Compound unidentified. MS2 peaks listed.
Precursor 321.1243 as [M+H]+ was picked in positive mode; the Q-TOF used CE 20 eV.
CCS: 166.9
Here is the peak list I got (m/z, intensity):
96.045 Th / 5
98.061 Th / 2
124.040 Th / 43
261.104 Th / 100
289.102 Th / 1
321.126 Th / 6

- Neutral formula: C16H17FN2O4
- Structure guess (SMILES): COC(=O)C(Cc1ccc(F)cc1)NC(=O)c1oc(C)nc1C
